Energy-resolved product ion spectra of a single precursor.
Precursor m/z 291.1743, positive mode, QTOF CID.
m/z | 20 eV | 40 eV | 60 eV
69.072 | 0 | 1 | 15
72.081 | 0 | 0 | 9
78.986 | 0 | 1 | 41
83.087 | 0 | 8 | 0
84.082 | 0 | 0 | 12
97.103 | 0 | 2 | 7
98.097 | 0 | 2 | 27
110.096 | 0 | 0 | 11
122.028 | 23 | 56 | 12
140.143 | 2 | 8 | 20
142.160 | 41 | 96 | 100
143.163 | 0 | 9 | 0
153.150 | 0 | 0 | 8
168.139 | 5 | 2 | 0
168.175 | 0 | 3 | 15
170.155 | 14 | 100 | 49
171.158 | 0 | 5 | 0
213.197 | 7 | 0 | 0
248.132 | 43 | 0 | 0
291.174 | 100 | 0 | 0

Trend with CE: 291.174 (C13H27N2O3S+) dominant early, 142.160 (C9H20N+) dominant late.
Which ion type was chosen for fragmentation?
[M+H]+
Peak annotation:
248.132 C11H22NO3S+, 170.155 C10H20NO+, 168.175 C11H22N+, 142.160 C9H20N+, 140.143 C9H18N+, 122.028 C3H8NO2S+, 110.096 C7H12N+, 98.097 C6H12N+
Provide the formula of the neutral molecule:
C13H26N2O3S
State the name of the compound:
N-[1-oxo-1-(4-propylazepan-1-yl)propan-2-yl]methanesulfonamide
Structure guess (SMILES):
CCCC1CCCN(C(=O)C(C)NS(C)(=O)=O)CC1
